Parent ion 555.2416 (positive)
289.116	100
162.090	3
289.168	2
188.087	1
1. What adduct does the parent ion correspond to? [2M+Na]+
2. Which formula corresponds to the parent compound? C13H18N2O4
3. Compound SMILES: Cc1cc(C(=O)NC2CCCCCC2C(=O)O)on1
4. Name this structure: 2-(3-methyl-1,2-oxazole-5-amido)cycloheptane-1-carboxylic acid
5. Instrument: Bruker timsTOF Pro 2
6. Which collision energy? 40 eV
7. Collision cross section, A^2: 235.2
